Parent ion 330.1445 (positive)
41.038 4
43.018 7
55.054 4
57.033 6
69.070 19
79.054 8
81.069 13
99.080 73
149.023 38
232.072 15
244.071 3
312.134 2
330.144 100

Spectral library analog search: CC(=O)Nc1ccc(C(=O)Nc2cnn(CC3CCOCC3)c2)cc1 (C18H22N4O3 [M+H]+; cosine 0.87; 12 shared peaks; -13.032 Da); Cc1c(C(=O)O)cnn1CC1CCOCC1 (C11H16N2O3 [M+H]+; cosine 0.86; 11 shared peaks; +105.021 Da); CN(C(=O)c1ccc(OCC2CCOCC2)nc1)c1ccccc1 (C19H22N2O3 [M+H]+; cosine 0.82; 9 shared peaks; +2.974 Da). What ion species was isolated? [M+H]+. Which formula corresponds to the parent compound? C17H19N3O4. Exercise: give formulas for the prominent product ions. 232.072 C11H10N3O3+; 149.023 C8H5O3+; 99.080 C6H11O+; 81.069 C6H9+; 79.054 C6H7+; 69.070 C5H9+; 57.033 C3H5O+; 43.018 C2H3O+. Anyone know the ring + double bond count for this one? 10. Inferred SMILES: O=C(Nc1cnn(CC2CCOCC2)c1)c1ccc2c(c1)OCO2. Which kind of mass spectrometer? Orbitrap ID-X. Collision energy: stepped or merged NCE 20/30/60.
